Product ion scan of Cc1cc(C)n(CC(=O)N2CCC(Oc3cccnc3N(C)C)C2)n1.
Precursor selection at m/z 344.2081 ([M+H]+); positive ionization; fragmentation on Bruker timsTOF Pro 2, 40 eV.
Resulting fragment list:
strong (>30%): 109.076 [C6H9N2+] 139.087 [C7H11N2O+] 166.098 [C8H12N3O+]
medium (5-30%): 123.092 [C7H11N2+] 124.064 137.071 [C7H9N2O+] 180.114 [C9H14N3O+] 206.129 [C11H16N3O+] 208.145 [C11H18N3O+]
weak (<5%): 82.066 [C5H8N+] 96.045 [C5H6NO+] 149.071 [C8H9N2O+] 163.087 [C9H11N2O+] 220.144 [C12H18N3O+]
CCS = 171.7
